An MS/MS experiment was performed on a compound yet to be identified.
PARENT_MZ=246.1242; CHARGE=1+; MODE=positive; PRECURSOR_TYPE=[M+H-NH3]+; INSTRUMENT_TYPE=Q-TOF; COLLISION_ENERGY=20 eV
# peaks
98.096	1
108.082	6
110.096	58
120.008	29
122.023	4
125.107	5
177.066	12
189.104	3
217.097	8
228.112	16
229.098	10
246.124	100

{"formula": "C13H18N4O2", "smiles": "NC(=O)c1ccc(C(=O)NC2(C3CCNC3)CC2)[nH]1"}
